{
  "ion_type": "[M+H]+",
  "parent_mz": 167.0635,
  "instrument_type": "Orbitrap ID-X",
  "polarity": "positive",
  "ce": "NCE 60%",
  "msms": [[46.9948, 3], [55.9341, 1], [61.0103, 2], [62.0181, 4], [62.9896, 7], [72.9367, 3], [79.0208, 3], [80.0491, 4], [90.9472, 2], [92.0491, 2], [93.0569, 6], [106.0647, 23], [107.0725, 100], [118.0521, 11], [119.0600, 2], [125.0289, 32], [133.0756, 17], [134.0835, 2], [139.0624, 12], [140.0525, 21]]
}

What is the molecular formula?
C8H10N2S
Exam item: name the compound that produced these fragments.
ethionamide
Compound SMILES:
CCc1cc(C(=N)S)ccn1
